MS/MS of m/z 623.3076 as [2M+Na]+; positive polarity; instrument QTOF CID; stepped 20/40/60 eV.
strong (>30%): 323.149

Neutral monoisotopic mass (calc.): 300.1586. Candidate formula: C16H20N4O2.
